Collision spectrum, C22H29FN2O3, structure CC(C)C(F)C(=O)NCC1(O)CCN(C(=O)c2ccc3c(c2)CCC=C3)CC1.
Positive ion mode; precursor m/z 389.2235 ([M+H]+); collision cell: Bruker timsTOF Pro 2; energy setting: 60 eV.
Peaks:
127.055 32 C10H7+
128.062 82 C10H8+
129.070 75 C10H9+
157.065 100 C11H9O+
